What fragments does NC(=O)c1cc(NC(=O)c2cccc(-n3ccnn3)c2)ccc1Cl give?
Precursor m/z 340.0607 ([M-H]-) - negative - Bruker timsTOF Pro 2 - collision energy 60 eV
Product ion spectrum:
Strong (above 30% of base peak) | 116.051
Medium (5-30%) | 68.025 [C2H2N3-], 106.029, 115.029 [C7H3N2-], 132.031, 133.039 [C7H5N2O-], 217.040 [C14H5N2O-]
